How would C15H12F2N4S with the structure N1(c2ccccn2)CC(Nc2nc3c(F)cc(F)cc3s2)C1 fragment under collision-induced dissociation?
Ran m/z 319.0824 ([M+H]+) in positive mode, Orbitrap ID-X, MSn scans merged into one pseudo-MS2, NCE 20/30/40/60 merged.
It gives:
51.0229 (9%) / 78.0337 (31%) <C5H4N+> / 96.0442 (15%) / 132.0681 (6%) <C8H8N2+> / 133.0758 (100%) <C8H9N2+> / 198.0182 (7%) <C9H6F2NS+> / 225.0292 (38%) <C10H7F2N2S+> / 319.0824 (21%) <C15H13F2N4S+>
